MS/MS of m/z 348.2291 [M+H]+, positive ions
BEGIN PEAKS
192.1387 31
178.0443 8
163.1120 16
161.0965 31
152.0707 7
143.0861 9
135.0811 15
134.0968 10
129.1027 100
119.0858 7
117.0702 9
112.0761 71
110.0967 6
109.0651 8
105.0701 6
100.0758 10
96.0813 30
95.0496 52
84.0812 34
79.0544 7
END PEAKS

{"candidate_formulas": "C19H29N3O3 (+2.7 ppm), C14H30ClN7O (+5.1 ppm), C14H29F4N3O2 (+6.4 ppm); 20 CHNOPSFCl formulas within 10 ppm", "formula": "C19H29N3O3", "smiles": "Cc1ccc(C2CCCCCN2CC(=O)N2CCCC(C(N)=O)C2)o1", "instrument": "Bruker timsTOF Pro 2", "collision_energy": "40 eV", "ccs": "183.3"}
